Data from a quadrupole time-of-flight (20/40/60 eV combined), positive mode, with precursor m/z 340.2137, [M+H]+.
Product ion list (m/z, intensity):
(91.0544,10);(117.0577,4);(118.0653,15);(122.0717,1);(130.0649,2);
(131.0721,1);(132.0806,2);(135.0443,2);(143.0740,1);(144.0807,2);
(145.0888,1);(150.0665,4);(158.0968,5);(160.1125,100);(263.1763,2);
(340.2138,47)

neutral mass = 339.2059
diagnostic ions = 91.0544 = benzyl/tropylium
formula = C19H25N5O
rdbe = 10
smiles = c1ccc(CN(C)C(=O)C2CCc3nncn3C2)c(N2CCCC2)c1
